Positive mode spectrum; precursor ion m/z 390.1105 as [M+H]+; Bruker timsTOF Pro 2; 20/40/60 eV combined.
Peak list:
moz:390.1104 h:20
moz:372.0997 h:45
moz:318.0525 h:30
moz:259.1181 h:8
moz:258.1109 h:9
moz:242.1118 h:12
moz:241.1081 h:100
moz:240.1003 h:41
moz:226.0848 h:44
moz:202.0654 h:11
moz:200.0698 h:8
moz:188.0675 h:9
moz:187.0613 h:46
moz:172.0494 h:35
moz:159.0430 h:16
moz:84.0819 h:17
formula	C16H18F3N3O3S
smiles	CC1(C)CN(S(=O)(=O)c2c[nH]cn2)CC(c2cccc(C(F)(F)F)c2)O1
name	4-(1H-imidazole-4-sulfonyl)-2,2-dimethyl-6-[3-(trifluoromethyl)phenyl]morpholine
